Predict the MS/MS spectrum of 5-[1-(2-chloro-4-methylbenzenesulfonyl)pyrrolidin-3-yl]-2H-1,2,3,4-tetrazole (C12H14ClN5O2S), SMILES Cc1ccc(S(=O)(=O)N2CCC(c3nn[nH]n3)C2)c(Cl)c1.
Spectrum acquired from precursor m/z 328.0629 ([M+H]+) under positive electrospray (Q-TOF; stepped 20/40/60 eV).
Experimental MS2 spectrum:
```text
Mz 89.0391 Int 30 [C7H5+]
Mz 99.0002 Int 18
Mz 125.0157 Int 100 [C7H6Cl+]
Mz 141.0108 Int 20
Mz 153.0221 Int 17
Mz 188.9777 Int 61 [C7H6ClO2S+]
Mz 202.0397 Int 19 [C5H8N5O2S+]
Mz 328.0637 Int 36 [C12H15ClN5O2S+]
```
CCS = 167.8
